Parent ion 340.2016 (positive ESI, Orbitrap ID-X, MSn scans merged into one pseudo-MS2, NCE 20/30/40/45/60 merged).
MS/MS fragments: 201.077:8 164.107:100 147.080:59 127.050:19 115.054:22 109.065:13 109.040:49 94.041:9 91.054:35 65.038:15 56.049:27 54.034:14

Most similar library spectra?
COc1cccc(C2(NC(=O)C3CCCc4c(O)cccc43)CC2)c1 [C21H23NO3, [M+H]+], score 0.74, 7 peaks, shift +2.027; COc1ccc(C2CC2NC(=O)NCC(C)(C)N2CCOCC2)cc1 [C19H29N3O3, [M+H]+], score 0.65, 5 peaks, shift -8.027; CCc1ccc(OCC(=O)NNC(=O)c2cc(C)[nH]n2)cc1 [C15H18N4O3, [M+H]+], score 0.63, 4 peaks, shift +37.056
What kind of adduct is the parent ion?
[M+H]+
What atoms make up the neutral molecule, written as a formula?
C20H25N3O2
What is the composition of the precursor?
C20H26N3O2+
Formula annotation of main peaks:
164.107 C10H14NO+, 147.080 C10H11O+, 109.040 C5H5N2O+, 91.054 C7H7+, 56.049 C3H6N+
Report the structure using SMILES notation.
COc1ccc(C2(NC(=O)c3cc(C)n(C(C)C4CC4)n3)CC2)cc1
Assigned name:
1-(1-cyclopropylethyl)-N-[1-(4-methoxyphenyl)cyclopropyl]-5-methyl-1H-pyrazole-3-carboxamide
